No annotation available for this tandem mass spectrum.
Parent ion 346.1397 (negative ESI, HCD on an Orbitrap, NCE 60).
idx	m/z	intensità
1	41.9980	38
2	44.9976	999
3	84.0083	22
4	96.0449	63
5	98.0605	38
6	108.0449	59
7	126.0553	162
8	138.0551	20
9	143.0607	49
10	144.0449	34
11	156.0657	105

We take [M+HCOO]-, so the intact neutral weighs 346.1397 - 44.9982 = 301.1415 Da.
Considering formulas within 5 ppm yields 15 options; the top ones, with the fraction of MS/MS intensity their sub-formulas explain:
C10H20N7O2P -0.4 ppm, 100%
C9H16FN9O2 +1.3 ppm, 100%
C14H21F2N3S -3.1 ppm, 100%
C16H19N3O3 -3.8 ppm, 100%
Candidate C16H19N3O3 preferred (-3.8 ppm, RDBE 9); candidates such as C10H20N7O2P achieve the same coverage only with more heteroatom kinds.
Product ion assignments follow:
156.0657 C7H10NO3-, loss of C10H10N2O2
144.0449 C9H6NO-, loss of C8H14N2O4
143.0607 C9H7N2-, loss of C8H13NO5
126.0553 C6H8NO2-, loss of C11H12N2O3
108.0449 C6H6NO-, loss of C11H14N2O4
98.0605 C5H8NO-, loss of C12H12N2O4
96.0449 C5H6NO-, loss of C12H14N2O4
41.9980 CNO-, loss of C16H20N2O4; cyanate
Possible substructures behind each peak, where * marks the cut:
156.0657 *C(O)CNC(=O)C1CCOC1
143.0607 *c1ccc(-n2cccn2)cc1
126.0553 *CNC(=O)C1CCOC1
The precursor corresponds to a C16H19N3O3 species with structure O=C(NCC(O)c1ccc(-n2cccn2)cc1)C1CCOC1.
